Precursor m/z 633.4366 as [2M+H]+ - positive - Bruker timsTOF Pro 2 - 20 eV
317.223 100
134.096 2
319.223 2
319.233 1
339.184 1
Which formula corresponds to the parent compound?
C19H28N2O2
Compound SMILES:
CC(CCO)C1(CNC(=O)NC2Cc3ccccc3C2)CCC1
